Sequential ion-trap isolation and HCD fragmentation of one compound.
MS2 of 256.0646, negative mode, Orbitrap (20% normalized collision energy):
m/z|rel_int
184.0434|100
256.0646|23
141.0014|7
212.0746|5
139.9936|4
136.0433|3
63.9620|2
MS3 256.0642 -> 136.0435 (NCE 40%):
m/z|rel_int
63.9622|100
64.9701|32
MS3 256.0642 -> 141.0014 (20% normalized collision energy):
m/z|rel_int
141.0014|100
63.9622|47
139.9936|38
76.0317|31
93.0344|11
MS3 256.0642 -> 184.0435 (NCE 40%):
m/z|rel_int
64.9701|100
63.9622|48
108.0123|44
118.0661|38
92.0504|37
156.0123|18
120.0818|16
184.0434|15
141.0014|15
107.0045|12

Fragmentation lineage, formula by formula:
C11H14NO4S- -(C7H4O2)-> C4H10NO2S-
C11H14NO4S- -(C5H9NO2)-> C6H5O2S-
C11H14NO4S- -(C3H4O2)-> C8H10NO2S-
- In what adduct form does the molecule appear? [M-H]-
- What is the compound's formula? C11H15NO4S
- Based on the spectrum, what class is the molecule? Benzenoids > Benzene and substituted derivatives > Benzenesulfonamides
- Compound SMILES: CCN(CC)S(=O)(=O)c1ccc(C(=O)O)cc1
- What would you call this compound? Etebenecid
